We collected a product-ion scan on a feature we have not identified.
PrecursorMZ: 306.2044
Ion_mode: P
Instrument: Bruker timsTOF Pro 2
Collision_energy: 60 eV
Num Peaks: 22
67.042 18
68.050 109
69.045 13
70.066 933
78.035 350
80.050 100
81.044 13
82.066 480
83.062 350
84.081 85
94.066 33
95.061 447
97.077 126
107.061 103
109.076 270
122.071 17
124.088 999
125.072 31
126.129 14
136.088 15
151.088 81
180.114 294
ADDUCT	[M+H]+
FORMULA	C14H23N7O
SMILES	CCCCn1nnnc1CN1CCCC1c1noc(CC)n1
